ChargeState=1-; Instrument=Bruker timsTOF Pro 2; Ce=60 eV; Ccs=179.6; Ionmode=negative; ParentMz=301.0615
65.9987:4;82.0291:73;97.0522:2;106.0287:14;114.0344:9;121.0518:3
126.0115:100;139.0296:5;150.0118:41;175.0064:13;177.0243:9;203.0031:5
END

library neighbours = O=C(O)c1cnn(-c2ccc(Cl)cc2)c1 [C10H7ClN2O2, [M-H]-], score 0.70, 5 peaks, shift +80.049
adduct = [M-H]-
neutral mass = 302.0683
formula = C13H11ClN6O
fragments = 175.0064 C9H4ClN2-, 139.0296 C9H3N2-
groups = amide, benzene ring, pyrazole, aryl chloride
smiles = Cn1cnc(NC(=O)c2cnn(-c3ccc(Cl)cc3)c2)n1
